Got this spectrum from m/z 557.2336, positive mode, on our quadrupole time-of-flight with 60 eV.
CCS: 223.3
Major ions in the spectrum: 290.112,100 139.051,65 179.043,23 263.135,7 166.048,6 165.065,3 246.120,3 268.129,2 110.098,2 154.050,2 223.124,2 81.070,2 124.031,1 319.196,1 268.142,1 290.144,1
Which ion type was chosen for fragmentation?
[2M+Na]+
Which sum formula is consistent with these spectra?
C12H17N3O4
Which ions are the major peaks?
290.112 C12H17N3NaO4+, 166.048 C6H9NNaO3+, 165.065 C8H9N2O2+, 139.051 C6H7N2O2+
Which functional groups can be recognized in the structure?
carboxylic acid; amide; methoxy; piperidine; pyrazole
Elucidated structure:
COc1cc(C(=O)N2CCCC(C(=O)O)C2)nn1C
